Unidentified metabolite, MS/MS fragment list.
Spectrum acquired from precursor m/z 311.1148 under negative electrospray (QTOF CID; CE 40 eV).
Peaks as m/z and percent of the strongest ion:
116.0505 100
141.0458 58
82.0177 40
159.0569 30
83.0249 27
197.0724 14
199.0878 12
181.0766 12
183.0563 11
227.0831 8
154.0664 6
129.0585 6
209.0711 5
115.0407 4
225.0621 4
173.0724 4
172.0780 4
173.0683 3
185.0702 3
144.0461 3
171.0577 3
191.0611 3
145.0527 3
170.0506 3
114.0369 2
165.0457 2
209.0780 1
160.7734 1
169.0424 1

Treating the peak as [M-H]- leaves a neutral of 311.1148 + 1.0073 = 312.1221 Da.
Elemental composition C16H16N4O3 (-0.5 ppm, RDBE 11), picked from 41 formulas within 10 ppm.
Top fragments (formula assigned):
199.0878 C12H11N2O-, loss of C4H4N2O2
197.0724 C12H9N2O-, loss of C4H6N2O2
159.0569 C9H7N2O-, loss of C7H8N2O2
141.0458 C9H5N2-, loss of C7H10N2O3
116.0505 C8H6N-, loss of C8H9N3O3
83.0249 C3H3N2O-, loss of C13H12N2O2
82.0177 C3H2N2O-, loss of C13H13N2O2
Possible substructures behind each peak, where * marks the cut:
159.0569 *NC(=O)c1cccc2cc[nH]c12
116.0505 *c1cccc2cc[nH]c12
83.0249 *Oc1cn[nH]c1
82.0177 *Oc1cn[nH]c1
Final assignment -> N-[(3S,4S)-4-(1H-pyrazol-4-yloxy)oxolan-3-yl]-1H-indole-7-carboxamide, C16H16N4O3, O=C(NC1COCC1Oc1cn[nH]c1)c1cccc2cc[nH]c12
